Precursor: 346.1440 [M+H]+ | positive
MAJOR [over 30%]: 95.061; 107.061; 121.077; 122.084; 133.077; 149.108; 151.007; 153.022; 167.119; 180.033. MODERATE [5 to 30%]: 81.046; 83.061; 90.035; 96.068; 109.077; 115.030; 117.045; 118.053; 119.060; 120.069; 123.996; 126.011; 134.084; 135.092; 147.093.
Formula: C17H20ClN5O
Fragments: 180.033 C8H7ClN3+, 167.119 C9H15N2O+, 122.084 C7H10N2+, 121.077 C7H9N2+, 107.061 C6H7N2+
Smiles: Cc1c(Cl)cnc(NCC2CCCOC2c2nccn2C)c1C#N
Instrument: Bruker timsTOF Pro 2
Collision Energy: 60 eV
Ccs: 181.7
